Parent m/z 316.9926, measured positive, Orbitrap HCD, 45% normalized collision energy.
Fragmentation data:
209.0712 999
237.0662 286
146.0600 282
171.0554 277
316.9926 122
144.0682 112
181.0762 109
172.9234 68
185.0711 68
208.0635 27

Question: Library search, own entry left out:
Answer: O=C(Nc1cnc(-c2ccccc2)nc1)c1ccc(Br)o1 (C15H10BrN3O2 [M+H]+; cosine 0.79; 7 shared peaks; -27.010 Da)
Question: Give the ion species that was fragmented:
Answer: [M+H]+
Question: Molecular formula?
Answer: C14H9BrN2O2
Question: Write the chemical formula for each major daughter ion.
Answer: 237.0662 C14H9N2O2+, 209.0712 C13H9N2O+, 172.9234 C5H2BrO2+, 171.0554 C10H7N2O+, 144.0682 C9H8N2+
Question: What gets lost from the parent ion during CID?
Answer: BrH (hydrogen bromide) to 237.0662
Question: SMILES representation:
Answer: Brc1ccc(C(=O)Nc2cccc3ncccc23)o1
Question: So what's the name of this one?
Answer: 5-bromo-N-(5-quinolinyl)-2-furamide
